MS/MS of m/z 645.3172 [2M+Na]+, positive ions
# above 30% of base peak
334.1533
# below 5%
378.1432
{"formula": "C18H21N3O2", "fragments": "334.1533 C18H21N3NaO2+", "instrument": "Bruker timsTOF Pro 2", "collision_energy": "20 eV", "ccs": "266.5"}
